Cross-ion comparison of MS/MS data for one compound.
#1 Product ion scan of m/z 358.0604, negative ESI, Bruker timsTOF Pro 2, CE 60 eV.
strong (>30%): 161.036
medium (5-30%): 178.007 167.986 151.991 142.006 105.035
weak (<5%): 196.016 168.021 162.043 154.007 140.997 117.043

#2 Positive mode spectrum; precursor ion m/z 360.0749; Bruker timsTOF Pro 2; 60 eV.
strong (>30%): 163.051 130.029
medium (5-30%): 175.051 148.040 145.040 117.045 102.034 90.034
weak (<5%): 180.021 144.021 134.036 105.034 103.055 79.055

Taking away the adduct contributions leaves 359.0677 from 358.0604 as [M-H]-, 359.0676 from 360.0749 as [M+H]+.
Q: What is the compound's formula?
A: C17H14ClN3O4
Q: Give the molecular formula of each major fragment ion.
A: from the [M+H]+ precursor, 175.051 C9H7N2O2+, 163.051 C8H7N2O2+, 148.040 C8H6NO2+, 130.029 C8H4NO+, 102.034 C7H4N+
Q: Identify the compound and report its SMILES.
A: O=c1[nH]n(CCC(=O)Nc2cccc(Cl)c2O)c(=O)c2ccccc12
